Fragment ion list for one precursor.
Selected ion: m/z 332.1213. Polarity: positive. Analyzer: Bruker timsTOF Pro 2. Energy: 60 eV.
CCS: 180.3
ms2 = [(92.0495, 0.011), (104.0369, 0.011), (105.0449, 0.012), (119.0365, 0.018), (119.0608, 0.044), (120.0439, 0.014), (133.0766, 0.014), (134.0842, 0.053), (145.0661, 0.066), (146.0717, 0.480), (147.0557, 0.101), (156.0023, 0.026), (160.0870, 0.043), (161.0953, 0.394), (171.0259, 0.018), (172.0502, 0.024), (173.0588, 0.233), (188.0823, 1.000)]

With [M+H]+ as the ion type, we get M = 332.1213 - 1.0073 = 331.1140.
Of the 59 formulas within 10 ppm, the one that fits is C17H15F2N3O2 (+2.4 ppm, RDBE 11).
Main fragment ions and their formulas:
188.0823 C10H10N3O+, loss of C7H6F2O
160.0870 C9H10N3+, loss of C8H6F2O2
146.0717 C8H8N3+, loss of C9H8F2O2
What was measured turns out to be c1(OC)c(F)ccc(F)c1C(=O)Nc1ccc2c(c1)nc(C)n2C, i.e. C17H15F2N3O2.
